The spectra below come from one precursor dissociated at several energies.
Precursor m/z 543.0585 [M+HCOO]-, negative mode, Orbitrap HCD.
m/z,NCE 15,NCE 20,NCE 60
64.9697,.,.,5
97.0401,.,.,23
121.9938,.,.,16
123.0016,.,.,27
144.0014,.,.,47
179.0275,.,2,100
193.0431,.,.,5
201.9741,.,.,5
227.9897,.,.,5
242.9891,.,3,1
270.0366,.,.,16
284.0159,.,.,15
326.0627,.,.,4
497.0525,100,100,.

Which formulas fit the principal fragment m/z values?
497.0525 C20H19ClFN4O4S2-; 284.0159 C12H11ClNO3S-; 97.0401 C4H5N2O-
What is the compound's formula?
C20H20ClFN4O4S2
Propose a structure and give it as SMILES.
CCc1nc(-c2csc(S(=O)(=O)N3CCCC(C(=O)Nc4ccc(F)c(Cl)c4)C3)c2)no1
